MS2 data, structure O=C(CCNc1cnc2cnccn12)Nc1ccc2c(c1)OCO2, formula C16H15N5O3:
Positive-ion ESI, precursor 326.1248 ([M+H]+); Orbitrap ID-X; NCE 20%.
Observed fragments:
strong (>30%): 326.1247
medium (5-30%): 108.0554 147.0663
weak (<5%): 189.0768
